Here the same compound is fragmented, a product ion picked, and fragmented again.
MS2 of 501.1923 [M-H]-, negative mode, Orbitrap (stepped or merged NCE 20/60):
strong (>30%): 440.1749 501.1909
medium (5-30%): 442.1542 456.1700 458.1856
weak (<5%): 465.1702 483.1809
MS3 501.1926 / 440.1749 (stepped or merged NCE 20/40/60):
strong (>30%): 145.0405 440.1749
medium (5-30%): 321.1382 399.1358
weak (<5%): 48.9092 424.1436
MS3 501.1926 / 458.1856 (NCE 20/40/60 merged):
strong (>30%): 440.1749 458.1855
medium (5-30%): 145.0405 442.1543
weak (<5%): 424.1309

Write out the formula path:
C31H25N4O3-, minus CH3NO2 gives C30H22N3O-
C31H25N4O3-, minus CHNO gives C30H24N3O2-
{"formula": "C31H26N4O3", "smiles": "Cc1c(-c2ccc(C(N)=O)c3[nH]c4cc(C(C)(C)O)ccc4c23)cccc1-n1cnc2ccccc2c1=O"}
